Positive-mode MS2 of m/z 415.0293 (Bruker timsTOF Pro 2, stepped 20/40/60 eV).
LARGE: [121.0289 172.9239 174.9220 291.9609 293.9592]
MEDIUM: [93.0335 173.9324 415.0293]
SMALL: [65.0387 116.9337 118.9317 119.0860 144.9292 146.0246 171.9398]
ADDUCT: [M+H]+
FORMULA: C19H15BrN2O4
SMILES: COc1ccccc1NC(=O)c1ccc(NC(=O)c2ccc(Br)o2)cc1
